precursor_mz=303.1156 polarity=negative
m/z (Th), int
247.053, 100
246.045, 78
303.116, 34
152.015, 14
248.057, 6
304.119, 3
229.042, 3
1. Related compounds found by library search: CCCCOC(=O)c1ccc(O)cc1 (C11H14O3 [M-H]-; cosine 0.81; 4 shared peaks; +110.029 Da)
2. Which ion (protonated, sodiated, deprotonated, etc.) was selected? [M-H]-
3. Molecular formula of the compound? C16H17FN2O3
4. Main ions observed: 247.053 C12H8FN2O3-; 246.045 C12H7FN2O3-; 229.042 C12H6FN2O2-; 152.015 C7H3FNO2-
5. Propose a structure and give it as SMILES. c1(C(=O)Nc2ccc(F)cc2OC(C)(C)C)cc[nH]c(=O)c1
6. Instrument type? Bruker timsTOF Pro 2
7. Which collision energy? 20 eV
8. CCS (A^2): 170.1
